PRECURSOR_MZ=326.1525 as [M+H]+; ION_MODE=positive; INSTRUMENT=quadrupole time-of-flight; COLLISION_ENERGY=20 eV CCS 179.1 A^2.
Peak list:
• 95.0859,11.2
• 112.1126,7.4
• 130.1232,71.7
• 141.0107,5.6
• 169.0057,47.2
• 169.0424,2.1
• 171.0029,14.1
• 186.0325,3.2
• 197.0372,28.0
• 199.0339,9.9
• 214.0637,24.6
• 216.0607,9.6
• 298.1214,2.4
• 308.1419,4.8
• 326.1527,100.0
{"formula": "C17H24ClNO3", "smiles": "CCOc1c(Cl)cccc1CC(=O)NC1CCC(CO)CC1"}
